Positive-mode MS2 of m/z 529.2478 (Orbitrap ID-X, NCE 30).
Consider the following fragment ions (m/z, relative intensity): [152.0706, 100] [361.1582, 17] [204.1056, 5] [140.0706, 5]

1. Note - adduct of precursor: [M+H]+
2. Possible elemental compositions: C27H36N4O5S (-0.2 ppm), C20H33F5N8OS (-2.5 ppm), C20H33FN10O4S (+2.7 ppm), C17H34F6N8O2S (-4.6 ppm); 170 CHNOPSFCl formulas within 5 ppm
3. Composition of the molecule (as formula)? C27H36N4O5S
4. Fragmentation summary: 361.1582 C19H25N2O3S+; 204.1056 C9H18NO2S+; 152.0706 C8H10NO2+; 140.0706 C7H10NO2+
5. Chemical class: Organoheterocyclic compounds > Indoles and derivatives > Indolecarboxylic acids and derivatives
6. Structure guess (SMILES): CCS(=O)(=O)N1CCC(C(C)n2c(C)c(C(=O)NCc3c(OC)cc(C)[nH]c3=O)c3ccccc32)CC1
